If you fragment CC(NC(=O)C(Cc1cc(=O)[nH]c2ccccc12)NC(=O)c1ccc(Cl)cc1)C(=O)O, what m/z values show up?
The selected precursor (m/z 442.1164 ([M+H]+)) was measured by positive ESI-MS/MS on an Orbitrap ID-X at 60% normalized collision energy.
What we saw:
129.0101 / 4; 138.9945 / 100 C7H4ClO+; 160.0757 / 2 C10H10NO+; 170.0601 / 38 C11H8NO+; 172.0758 / 9 C11H10NO+; 198.0549 / 22 C12H8NO2+; 200.0706 / 7 C12H10NO2+
